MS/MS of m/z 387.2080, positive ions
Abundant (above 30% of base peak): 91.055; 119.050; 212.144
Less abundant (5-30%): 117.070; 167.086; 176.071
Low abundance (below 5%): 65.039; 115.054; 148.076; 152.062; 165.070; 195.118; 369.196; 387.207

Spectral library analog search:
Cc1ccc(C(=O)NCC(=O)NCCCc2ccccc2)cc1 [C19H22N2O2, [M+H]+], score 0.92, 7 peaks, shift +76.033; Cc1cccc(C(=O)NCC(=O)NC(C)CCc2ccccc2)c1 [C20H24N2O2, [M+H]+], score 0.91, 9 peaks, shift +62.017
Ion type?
[M+H]+
Mass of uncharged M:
386.1994
Which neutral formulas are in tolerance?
C25H26N2O2 (+3.4 ppm), C15H24F2N8O2 (+4.4 ppm), C10H27FN10O3S (+9.0 ppm); 75 CHNOPSFCl formulas within 10 ppm
Empirical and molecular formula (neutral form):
C25H26N2O2
For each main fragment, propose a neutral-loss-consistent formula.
212.144 C15H18N+, 119.050 C8H7O+, 91.055 C7H7+
Detected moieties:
amide, benzene ring
Tentative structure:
Cc1ccccc1C(=O)NCC(=O)NCCC(c1ccccc1)c1ccccc1
Which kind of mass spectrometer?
Bruker timsTOF Pro 2
CE:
20/40/60 eV combined
Collision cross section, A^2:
199.3
